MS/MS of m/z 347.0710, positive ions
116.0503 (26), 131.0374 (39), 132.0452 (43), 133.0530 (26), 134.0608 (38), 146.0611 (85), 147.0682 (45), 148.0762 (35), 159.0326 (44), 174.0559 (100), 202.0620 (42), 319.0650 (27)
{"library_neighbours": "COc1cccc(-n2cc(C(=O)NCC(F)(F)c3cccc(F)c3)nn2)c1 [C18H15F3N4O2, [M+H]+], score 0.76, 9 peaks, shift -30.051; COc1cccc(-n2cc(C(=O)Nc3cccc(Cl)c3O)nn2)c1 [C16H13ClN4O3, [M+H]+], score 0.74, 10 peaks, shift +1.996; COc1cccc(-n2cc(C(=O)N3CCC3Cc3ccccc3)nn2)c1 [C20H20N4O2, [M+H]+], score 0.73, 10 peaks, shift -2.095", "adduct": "[M+H]+", "formula": "C16H12ClFN4O2", "fragments": "202.0620 C10H8N3O2+", "groups": "amide, methoxy, benzene ring, aryl fluoride, aryl chloride", "name": "N-(2-chloro-3-fluorophenyl)-1-(3-methoxyphenyl)-1H-1,2,3-triazole-4-carboxamide", "smiles": "COc1cccc(-n2cc(C(=O)Nc3cccc(F)c3Cl)nn2)c1", "instrument": "Bruker timsTOF Pro 2", "collision_energy": "stepped 20/40/60 eV", "ccs": "179.6"}
